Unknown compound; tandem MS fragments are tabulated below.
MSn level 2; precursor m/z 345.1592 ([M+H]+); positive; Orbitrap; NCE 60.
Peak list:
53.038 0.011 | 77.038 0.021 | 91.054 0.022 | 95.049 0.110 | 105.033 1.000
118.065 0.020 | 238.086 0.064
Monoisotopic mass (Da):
344.1525
Looking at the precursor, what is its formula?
C22H21N2O2+
Name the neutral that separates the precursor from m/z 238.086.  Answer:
C7H9N
Which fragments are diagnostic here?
105.033 = benzoyl; 91.054 = benzyl/tropylium; 77.038 = phenyl
What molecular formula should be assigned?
C22H20N2O2
Rings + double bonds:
14
Moieties:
amide, benzene ring
Structure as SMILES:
CN(C(=O)c1ccccc1)c1ccccc1C(=O)NCc1ccccc1
Putative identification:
2-[benzoyl(methyl)amino]-N-benzylbenzamide
